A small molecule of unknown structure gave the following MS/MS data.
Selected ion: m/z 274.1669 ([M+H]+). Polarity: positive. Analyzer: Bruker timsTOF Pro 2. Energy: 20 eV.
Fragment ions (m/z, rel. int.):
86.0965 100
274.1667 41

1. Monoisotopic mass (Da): 273.1590
2. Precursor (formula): C14H20N5O+
3. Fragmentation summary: 86.0965 C5H12N+
4. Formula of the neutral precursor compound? C14H19N5O
5. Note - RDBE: 8
6. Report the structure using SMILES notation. CCN(CC)CC(=O)Nc1cnn(-c2ccccn2)c1
7. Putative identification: 2-(diethylamino)-N-[1-(pyridin-2-yl)-1H-pyrazol-4-yl]acetamide
